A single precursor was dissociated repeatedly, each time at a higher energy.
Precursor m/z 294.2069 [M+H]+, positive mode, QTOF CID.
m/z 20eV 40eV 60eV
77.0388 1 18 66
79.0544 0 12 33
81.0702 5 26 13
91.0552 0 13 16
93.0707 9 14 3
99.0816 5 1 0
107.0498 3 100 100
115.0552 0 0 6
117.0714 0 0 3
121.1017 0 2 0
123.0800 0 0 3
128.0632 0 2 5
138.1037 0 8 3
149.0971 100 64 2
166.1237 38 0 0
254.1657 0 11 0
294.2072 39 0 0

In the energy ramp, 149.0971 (C10H13O+) starts as the base peak and 107.0498 (C7H7O+) ends as it.
Question: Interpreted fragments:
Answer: 166.1237 C10H16NO+; 149.0971 C10H13O+; 107.0498 C7H7O+; 93.0707 C7H9+; 91.0552 C7H7+; 81.0702 C6H9+; 79.0544 C6H7+; 77.0388 C6H5+
Question: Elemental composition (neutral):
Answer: C17H27NO3
Question: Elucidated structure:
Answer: CC(C)Oc1cccc(CNC2(CCO)CCOCC2)c1
